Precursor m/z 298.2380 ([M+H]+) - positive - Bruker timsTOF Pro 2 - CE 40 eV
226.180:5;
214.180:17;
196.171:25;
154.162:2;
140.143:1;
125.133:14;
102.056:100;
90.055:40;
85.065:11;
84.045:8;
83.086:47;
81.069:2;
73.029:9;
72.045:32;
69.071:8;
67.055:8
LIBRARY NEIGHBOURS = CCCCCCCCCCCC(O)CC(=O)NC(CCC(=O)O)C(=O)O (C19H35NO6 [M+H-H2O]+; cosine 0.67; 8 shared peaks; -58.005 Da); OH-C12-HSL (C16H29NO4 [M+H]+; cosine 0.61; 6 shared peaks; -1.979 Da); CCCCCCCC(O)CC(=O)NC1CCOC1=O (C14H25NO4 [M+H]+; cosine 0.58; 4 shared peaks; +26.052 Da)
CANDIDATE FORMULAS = C17H31NO3 (+1.1 ppm), C10H28FN7O2 (+6.3 ppm), C15H28FN5 (-7.2 ppm), C15H30F3NO (+9.3 ppm)
FORMULA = C17H31NO3
PRECURSOR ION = C17H32NO3+
FRAGMENTS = 102.056 C4H8NO2+, 90.055 C3H8NO2+, 83.086 C6H11+
SMILES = CC1CCCC(C(C)NC(=O)CCOC2CCOCC2)C1
